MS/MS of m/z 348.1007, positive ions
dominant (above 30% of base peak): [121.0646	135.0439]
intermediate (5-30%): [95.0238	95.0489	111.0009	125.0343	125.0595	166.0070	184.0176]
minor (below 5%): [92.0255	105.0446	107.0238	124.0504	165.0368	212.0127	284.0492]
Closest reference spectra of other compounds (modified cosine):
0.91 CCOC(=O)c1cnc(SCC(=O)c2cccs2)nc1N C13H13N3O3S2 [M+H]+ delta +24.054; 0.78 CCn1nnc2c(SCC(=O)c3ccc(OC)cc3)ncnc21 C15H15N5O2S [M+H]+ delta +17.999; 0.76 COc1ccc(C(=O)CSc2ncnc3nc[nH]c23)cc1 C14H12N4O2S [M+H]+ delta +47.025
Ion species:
[M+H]+
Neutral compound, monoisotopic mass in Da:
347.0940
Which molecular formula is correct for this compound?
C16H17N3O4S
Key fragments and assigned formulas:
184.0176 C6H6N3O2S+, 135.0439 C8H7O2+, 121.0646 C8H9O+
Substructure-indicative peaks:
135.0439 = methylenedioxybenzyl or methoxybenzoyl
What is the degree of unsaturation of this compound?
10
Notes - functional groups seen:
ester, ketone, methoxy, thioether, benzene ring, pyrimidine
2D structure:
C(=O)(CSc1ncc(C(=O)OCC)c(N)n1)c1ccc(OC)cc1
Instrument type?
Orbitrap ID-X
Energy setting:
NCE 60%
